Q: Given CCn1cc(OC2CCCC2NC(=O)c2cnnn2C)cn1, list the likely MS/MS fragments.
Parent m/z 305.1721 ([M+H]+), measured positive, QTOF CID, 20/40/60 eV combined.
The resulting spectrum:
dominant [>30%] | 305.173,113.072
intermediate [5-30%] | 222.124,196.145,193.109,179.119,110.073,96.081,85.040,84.081,82.029
minor [<5%] | 109.077
Collision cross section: 171.1
